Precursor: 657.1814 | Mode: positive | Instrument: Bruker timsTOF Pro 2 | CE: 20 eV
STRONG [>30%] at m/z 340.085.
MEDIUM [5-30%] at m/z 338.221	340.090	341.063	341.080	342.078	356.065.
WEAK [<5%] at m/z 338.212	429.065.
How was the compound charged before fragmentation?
[2M+Na]+
Give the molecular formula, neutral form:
C14H15N5O2S
Best-matching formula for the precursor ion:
C28H30N10NaO4S2+
